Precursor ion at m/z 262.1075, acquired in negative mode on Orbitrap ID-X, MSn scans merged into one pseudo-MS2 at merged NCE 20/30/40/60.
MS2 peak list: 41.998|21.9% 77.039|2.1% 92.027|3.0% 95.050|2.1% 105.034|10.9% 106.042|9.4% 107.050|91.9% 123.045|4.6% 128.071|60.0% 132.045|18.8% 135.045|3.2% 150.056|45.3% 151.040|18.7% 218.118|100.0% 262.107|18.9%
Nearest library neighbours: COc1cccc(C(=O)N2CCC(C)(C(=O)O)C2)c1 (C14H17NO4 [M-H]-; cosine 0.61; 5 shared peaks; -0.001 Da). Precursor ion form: [M-H]-. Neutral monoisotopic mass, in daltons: 263.1158. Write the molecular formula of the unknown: C14H17NO4. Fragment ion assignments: 218.118 C13H16NO2-; 128.071 C6H10NO2-; 107.050 C7H7O-. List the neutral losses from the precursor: CO2 (carbon dioxide) to 218.118. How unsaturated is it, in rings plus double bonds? 7. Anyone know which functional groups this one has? carboxylic acid, amide, phenol, benzene ring, piperidine. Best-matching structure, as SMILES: Cc1ccc(O)c(C(=O)N2CCC(C(=O)O)CC2)c1.
